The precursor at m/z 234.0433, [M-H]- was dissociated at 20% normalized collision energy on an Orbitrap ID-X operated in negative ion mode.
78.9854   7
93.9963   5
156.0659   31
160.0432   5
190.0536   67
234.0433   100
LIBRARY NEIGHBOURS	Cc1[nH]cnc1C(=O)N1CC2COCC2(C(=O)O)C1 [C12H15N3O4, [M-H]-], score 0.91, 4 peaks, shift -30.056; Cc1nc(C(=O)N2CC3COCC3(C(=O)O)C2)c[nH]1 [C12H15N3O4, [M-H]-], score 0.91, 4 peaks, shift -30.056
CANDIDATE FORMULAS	C9H14FNOS2 (+2.1 ppm), C11H10ClN3O (-2.8 ppm), C8H13NO5S (-3.7 ppm), C12H5N5O (+5.0 ppm); 8 CHNOPSFCl formulas within 5 ppm
FORMULA	C8H13NO5S
SMILES	CS(=O)(=O)N1CC2COCC2(C(=O)O)C1
